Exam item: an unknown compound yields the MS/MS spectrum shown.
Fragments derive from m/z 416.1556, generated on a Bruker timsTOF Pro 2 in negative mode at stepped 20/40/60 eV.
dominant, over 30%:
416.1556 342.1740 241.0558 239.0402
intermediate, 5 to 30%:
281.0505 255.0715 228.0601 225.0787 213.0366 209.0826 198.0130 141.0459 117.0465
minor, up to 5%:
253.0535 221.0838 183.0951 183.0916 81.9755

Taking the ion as [M-H]-, the neutral mass is 416.1556 + 1.0073 = 417.1629 Da.
Mass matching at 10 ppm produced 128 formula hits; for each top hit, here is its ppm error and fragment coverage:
C23H23N5OS +1.3 ppm, 100%
C20H24FN5O2S -1.4 ppm, 100%
C22H25ClFN3O2 +2.3 ppm, 100%
Tie-break: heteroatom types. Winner C23H23N5OS (+1.3 ppm, RDBE 15); runner-up C20H24FN5O2S needs more element kinds.
Formulas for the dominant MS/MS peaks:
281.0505 C14H9N4OS-, loss of C9H13N
255.0715 C13H11N4S-, loss of C10H11NO
241.0558 C12H9N4S-, loss of C11H13NO
239.0402 C12H7N4S-, loss of C11H15NO
209.0826 C12H9N4-, loss of C11H13NOS
Cleavage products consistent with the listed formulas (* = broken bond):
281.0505 *C(=O)CSc1nc(C)nc2c1cnn2-c1ccccc1
255.0715 *CSc1nc(C)nc2c1cnn2-c1ccccc1
241.0558 *Sc1nc(C)nc2c1cnn2-c1ccccc1
239.0402 *Sc1nc(C)nc2c1cnn2-c1ccccc1
The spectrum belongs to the C23H23N5OS compound Cc1cc(C)c(NC(=O)CSc2nc(C)nc3c2cnn3-c2ccccc2)c(C)c1.
